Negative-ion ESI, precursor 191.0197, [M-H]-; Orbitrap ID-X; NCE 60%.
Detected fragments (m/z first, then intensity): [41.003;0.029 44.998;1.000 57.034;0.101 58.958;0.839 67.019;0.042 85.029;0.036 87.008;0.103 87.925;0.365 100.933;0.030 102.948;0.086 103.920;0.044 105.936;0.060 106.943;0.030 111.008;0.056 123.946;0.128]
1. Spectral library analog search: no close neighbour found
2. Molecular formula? C6H8O7
3. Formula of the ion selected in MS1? C6H7O7-
